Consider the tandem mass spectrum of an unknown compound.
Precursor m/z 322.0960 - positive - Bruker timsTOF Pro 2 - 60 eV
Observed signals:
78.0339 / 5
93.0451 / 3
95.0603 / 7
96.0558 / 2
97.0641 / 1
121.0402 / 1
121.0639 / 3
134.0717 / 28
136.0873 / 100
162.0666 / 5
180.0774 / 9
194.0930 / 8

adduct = [M+H]+
formula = C15H16ClN3O3
smiles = Clc1ccc(OCc2nnc3n2CCC(C(=O)OC)C3)cc1
